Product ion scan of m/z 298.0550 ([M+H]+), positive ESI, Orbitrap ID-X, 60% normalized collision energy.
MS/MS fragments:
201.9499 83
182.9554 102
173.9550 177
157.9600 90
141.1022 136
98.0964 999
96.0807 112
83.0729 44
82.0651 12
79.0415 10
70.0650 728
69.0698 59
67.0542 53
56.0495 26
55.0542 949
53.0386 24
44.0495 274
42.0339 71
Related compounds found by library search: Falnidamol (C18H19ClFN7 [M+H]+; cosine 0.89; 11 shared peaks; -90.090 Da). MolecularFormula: C12H16BrN3O. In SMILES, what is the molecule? CN1CCC(NC(=O)c2ncccc2Br)CC1.
